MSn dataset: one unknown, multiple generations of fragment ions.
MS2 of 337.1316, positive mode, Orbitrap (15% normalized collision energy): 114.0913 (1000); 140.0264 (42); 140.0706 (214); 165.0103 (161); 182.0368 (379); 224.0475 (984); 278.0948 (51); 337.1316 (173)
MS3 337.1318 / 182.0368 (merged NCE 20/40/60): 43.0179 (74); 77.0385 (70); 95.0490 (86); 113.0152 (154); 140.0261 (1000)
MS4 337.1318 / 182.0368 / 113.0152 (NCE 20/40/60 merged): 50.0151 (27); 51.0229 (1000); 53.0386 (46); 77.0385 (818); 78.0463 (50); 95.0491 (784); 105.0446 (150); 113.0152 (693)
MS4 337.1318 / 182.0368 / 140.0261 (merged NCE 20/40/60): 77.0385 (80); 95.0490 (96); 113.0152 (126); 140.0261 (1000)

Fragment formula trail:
C17H22ClN2O3+, minus C8H13NO2 gives C9H9ClNO+, minus C3H3NO gives C6H6Cl+
C17H22ClN2O3+, minus C8H13NO2 gives C9H9ClNO+, minus C2H2O gives C7H7ClN+
adduct: [M+H]+
formula: C17H21ClN2O3
smiles: CC(=O)NC(CC(=O)N1CCOCC12CC2)c1ccc(Cl)cc1
